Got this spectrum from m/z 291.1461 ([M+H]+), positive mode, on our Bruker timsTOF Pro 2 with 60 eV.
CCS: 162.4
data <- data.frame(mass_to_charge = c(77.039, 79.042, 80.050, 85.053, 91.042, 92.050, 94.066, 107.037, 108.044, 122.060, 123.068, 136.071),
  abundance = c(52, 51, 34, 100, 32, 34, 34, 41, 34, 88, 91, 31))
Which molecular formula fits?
C14H18N4O3
Write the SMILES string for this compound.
COc1cccc(CN2CCOCC2c2nc(C)no2)n1
Substance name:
4-[(6-methoxypyridin-2-yl)methyl]-3-(3-methyl-1,2,4-oxadiazol-5-yl)morpholine
